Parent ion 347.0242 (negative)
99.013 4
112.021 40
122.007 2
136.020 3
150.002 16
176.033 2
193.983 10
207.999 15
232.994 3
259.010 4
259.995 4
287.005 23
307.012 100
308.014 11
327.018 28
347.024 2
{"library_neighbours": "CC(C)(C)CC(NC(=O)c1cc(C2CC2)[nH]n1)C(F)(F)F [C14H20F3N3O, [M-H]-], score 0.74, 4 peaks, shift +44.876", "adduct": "[M-H]-", "formula": "C14H12ClF3N2OS", "rdbe": "8", "groups": "amide, benzene ring, thiazole, trifluoromethyl, aryl chloride", "smiles": "O=C(CCC(F)(F)F)NCc1cnc(-c2ccc(Cl)cc2)s1", "instrument": "Bruker timsTOF Pro 2", "collision_energy": "stepped 20/40/60 eV", "ccs": "179.2"}
